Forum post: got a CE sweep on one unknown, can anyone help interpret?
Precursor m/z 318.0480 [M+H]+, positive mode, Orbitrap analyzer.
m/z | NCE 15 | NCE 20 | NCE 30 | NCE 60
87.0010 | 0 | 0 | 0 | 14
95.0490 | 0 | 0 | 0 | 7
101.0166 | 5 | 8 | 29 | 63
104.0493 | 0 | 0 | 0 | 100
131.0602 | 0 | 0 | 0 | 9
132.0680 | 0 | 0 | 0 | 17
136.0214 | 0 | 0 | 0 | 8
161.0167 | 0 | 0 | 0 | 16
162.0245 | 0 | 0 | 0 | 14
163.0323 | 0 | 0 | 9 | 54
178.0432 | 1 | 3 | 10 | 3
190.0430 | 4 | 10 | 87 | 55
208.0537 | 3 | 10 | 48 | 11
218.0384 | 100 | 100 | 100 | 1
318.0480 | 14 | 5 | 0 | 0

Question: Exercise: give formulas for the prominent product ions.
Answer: 218.0384 C10H8N3OS+, 190.0430 C9H8N3S+, 178.0432 C8H8N3S+, 161.0167 C8H5N2S+, 101.0166 C3H5N2S+
Question: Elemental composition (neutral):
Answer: C13H11N5OS2
Question: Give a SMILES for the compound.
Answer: O=C(CSc1ncn(-c2ccccc2)n1)Nc1nccs1
